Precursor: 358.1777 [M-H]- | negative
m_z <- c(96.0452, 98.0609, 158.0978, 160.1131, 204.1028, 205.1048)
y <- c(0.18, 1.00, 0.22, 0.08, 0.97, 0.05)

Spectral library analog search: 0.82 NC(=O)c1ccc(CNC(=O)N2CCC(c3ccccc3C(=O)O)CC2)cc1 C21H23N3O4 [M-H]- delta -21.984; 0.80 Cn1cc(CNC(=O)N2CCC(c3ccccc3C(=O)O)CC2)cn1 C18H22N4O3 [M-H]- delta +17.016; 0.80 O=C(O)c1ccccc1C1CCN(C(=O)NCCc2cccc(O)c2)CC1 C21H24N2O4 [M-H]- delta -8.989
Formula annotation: C19H25N3O4
Elemental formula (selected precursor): C19H24N3O4-
For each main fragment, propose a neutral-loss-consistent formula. 204.1028 C12H14NO2-; 160.1131 C11H14N-; 158.0978 C11H12N-; 98.0609 C5H8NO-; 96.0452 C5H6NO-
Double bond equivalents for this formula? 9
What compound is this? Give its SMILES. O=C(O)c1ccccc1C1CCN(C(=O)NCC2CCCNC2=O)CC1
Instrument: Bruker timsTOF Pro 2
Collision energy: 40 eV
Collision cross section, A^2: 180.7
